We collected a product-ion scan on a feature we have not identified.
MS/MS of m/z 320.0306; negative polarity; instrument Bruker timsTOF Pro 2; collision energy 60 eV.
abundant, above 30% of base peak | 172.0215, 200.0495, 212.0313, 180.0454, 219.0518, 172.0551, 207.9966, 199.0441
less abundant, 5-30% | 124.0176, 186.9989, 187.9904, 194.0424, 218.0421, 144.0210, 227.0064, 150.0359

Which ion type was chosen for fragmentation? [M-H]-. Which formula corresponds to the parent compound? C13H11ClF3NO3. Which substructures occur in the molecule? carboxylic acid; amide; benzene ring; pyrrolidine; trifluoromethyl; aryl chloride. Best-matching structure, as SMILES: O=C(O)C1CCCN1C(=O)c1cc(Cl)cc(C(F)(F)F)c1.
